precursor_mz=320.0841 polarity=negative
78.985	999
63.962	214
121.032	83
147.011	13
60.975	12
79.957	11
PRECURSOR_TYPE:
[M+Cl]-
Which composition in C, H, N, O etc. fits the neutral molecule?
C12H19N3O3S
Molecular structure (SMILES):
c12c(nn(C)c1NC(=O)CS(=O)(=O)C(C)C)CCC2
Instrument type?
Orbitrap ID-X
Collision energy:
60% (normalized)
